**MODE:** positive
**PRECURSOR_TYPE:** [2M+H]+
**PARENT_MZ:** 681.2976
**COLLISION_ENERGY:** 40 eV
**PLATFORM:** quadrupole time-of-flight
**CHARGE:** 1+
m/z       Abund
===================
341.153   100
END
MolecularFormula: C17H17FN6O
Substructures: amide, benzene ring, pyrazole, aryl fluoride
Resolved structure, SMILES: CCc1nnc2n1CCN(C(=O)c1ccc(-n3cccn3)c(F)c1)C2
